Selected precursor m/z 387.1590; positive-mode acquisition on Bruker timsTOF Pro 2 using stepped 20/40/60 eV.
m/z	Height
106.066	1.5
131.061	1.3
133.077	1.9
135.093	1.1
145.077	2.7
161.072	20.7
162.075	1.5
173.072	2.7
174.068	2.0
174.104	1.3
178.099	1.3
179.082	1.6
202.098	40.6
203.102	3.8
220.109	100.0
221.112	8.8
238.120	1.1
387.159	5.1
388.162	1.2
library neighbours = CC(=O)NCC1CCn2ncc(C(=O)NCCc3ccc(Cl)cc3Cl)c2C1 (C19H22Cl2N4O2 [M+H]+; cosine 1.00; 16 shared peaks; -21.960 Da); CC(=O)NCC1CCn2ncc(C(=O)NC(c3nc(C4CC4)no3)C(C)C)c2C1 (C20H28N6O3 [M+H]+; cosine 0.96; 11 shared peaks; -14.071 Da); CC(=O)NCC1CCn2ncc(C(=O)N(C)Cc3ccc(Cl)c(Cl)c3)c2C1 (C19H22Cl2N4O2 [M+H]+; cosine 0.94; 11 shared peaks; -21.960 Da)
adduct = [M+H]+
neutral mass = 386.1510
formula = C20H23ClN4O2
fragments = 202.098 C11H12N3O+; 161.072 C9H9N2O+
smiles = CC(=O)NCC1CCn2ncc(C(=O)NC3CC3c3ccc(Cl)cc3)c2C1
